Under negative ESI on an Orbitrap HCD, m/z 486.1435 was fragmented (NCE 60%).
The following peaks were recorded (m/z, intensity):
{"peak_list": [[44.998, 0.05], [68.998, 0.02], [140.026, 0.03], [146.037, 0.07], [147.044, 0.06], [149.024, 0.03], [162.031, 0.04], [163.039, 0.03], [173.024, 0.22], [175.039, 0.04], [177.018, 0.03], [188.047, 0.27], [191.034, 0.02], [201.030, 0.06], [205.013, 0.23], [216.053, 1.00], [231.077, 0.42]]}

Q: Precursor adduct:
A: [M+HCOO]-
Q: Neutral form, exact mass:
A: 441.1455
Q: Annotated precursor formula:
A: C24H25ClN3O6-
Q: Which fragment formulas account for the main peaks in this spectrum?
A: 231.077 C12H11N2O3-
Q: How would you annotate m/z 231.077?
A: C12H11N2O3-
Q: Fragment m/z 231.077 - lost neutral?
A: C12H14ClNO3
Q: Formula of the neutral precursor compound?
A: C23H24ClN3O4
Q: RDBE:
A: 13
Q: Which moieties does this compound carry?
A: amide; methoxy; benzene ring; aryl chloride
Q: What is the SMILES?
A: COc1ccc(-c2ccc(=O)n(CCCC(=O)Nc3cccc(Cl)c3C)n2)cc1OC
